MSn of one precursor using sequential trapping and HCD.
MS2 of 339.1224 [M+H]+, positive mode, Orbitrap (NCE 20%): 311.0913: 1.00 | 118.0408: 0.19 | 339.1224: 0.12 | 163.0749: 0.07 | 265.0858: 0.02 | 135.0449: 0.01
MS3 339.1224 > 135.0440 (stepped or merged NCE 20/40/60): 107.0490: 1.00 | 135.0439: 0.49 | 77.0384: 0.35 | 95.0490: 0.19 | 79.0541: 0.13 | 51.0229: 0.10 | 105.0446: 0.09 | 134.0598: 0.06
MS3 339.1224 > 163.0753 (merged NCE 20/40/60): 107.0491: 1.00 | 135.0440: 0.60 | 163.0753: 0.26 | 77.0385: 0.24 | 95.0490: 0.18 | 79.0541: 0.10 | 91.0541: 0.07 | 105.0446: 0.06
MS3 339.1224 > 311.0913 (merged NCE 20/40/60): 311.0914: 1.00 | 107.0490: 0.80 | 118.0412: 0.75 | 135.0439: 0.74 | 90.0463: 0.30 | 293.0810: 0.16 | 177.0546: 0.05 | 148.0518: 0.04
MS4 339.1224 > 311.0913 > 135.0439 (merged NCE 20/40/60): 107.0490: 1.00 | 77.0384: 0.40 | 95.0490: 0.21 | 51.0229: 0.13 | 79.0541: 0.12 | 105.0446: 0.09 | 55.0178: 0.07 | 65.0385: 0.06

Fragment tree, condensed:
C20H19O5+ -(C12H12O3)-> C8H7O2+
C20H19O5+ -(C10H8O3)-> C10H11O2+
C20H19O5+ -(C2H4)-> C18H15O5+ -(C10H8O3)-> C8H7O2+
{"formula": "C20H18O5", "smiles": "CCOC(=O)c1ccc(COc2ccc3c(C)cc(=O)oc3c2)cc1"}
